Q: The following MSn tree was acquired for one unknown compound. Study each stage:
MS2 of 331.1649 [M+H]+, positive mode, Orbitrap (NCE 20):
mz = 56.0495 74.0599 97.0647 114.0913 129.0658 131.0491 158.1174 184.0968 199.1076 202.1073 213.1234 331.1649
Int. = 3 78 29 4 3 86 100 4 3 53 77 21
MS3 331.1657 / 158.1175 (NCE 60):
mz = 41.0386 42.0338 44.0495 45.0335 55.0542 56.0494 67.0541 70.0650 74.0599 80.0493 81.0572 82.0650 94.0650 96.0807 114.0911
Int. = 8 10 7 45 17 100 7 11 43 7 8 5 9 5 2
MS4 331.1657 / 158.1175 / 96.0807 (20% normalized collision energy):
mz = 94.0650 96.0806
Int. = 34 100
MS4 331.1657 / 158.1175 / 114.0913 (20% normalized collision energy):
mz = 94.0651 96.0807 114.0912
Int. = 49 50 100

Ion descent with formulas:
C18H23N2O4+, minus C10H7NO2 gives C8H16NO2+, minus C2H6O2 gives C6H10N+
C18H23N2O4+, minus C10H7NO2 gives C8H16NO2+, minus C2H4O gives C6H12NO+
1. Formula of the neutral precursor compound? C18H22N2O4
2. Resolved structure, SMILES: c1ccc2occ(CNC(=O)N3CCOC4(CCCOC4)C3)c2c1
